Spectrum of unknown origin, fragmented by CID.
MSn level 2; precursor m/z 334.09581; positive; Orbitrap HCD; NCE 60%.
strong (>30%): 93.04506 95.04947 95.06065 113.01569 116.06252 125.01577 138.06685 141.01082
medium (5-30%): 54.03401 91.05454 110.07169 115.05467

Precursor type [M+H]+; M(neutral) = 334.09581 - 1.0073 = 333.0885 Da.
Q: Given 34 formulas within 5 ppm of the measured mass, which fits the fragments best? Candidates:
C16H16ClN3O3 +1.5 ppm, 100%
C15H16N3O4P +2.1 ppm, 100%
C11H17Cl2N7O +4.1 ppm, 100%
Both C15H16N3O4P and C16H16ClN3O3 rationalize the MS/MS pattern to the same extent, and the correct formula is C16H16ClN3O3 (+1.5 ppm, RDBE 10).
Explaining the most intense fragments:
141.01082 C7H6ClO+, loss of C9H11N3O2
138.06685 C6H8N3O+, loss of C10H9ClO2
125.01577 C7H6Cl+, loss of C9H11N3O3; chlorobenzyl
116.06252 C9H8+, loss of C7H9ClN3O3
113.01569 C6H6Cl+, loss of C10H11N3O3
95.06065 C5H7N2+, loss of C11H10ClNO3
93.04506 C5H5N2+, loss of C11H12ClNO3
Fragment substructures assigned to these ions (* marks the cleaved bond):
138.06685 *NC(=O)c1ccnc(C)n1
113.01569 *c1ccc(Cl)cc1
95.06065 *c1ccnc(C)n1
93.04506 *c1ccnc(C)n1
Everything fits c1cc(C(CC)(NC(=O)c2ccnc(C)n2)C(=O)O)ccc1Cl, a C16H16ClN3O3 molecule.
